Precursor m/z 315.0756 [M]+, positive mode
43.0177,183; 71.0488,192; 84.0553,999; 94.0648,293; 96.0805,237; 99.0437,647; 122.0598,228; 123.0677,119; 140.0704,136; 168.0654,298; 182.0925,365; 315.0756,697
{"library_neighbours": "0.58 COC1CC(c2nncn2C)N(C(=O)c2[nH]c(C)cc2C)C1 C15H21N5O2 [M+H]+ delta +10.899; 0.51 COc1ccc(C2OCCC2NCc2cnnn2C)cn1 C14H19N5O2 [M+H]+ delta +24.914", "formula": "C11H15N4O5S+", "fragments": "182.0925 C8H12N3O2+, 99.0437 C5H7O2+, 84.0553 C3H6N3+", "smiles": "C[n+]1ccn(CC2(C)C(C(=O)O)N3C(=O)CC3S2(=O)=O)n1", "instrument": "Orbitrap ID-X", "collision_energy": "merged NCE 20/30/60"}
